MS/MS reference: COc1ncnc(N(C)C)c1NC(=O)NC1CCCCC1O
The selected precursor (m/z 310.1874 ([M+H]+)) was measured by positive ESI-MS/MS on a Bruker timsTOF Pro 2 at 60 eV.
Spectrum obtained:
# Ion m/z|height [%]|label
96.056|23|C4H6N3+
97.063|22|C6H9O+
125.059|73|C7H9O2+
126.066|30|C5H8N3O+
139.062|100|C5H7N4O+
151.038|28|
151.062|49|C6H7N4O+
154.085|60|
Ion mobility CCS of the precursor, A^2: 173.2
